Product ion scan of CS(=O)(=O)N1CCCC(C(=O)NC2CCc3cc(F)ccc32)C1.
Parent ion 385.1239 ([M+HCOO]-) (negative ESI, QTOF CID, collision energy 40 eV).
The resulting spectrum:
78.9858 31 CH3O2S-
98.0610 32 C5H8NO-
127.0880 171 C6H11N2O-
133.0455 245 C9H6F-
232.1136 177
261.1416 999 C15H18FN2O-
339.1169 74 C16H20FN2O3S-
Collision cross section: 187.3
